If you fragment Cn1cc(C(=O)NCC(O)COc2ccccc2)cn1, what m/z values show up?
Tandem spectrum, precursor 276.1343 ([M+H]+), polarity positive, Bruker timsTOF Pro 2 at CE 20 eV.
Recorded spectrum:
abundant, above 30% of base peak: 109.040 | less abundant, 5-30%: 133.065, 182.093 | low abundance, below 5%: 105.069, 150.092, 258.124, 259.107, 276.133
